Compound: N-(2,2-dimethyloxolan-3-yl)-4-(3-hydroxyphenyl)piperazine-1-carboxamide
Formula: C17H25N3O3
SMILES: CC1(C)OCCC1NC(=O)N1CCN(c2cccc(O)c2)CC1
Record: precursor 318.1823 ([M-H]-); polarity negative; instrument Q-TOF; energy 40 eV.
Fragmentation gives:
92.0285 (4), 106.0432 (2), 107.0374 (4, C6H5NO-), 108.0464 (2, C6H6NO-), 120.0449 (50, C7H6NO-), 121.0535 (6, C7H7NO-), 177.1025 (100, C10H13N2O-)
